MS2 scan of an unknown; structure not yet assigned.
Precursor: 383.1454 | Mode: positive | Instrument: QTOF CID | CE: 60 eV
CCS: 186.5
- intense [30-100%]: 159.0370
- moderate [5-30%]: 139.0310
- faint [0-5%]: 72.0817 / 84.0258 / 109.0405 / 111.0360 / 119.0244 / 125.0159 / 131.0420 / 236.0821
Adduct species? [M+H]+. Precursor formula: C18H22ClF2N4O+. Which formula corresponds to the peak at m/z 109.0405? C5H5N2O+. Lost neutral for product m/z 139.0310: C10H14F2N4O. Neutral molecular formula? C18H21ClF2N4O. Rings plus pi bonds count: 9. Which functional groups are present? amide, tertiary amine, benzene ring, pyrrolidine, pyrazole, aryl chloride. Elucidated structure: Cn1ncc(C(=O)NCC(c2ccccc2Cl)N2CCCC2)c1C(F)F.
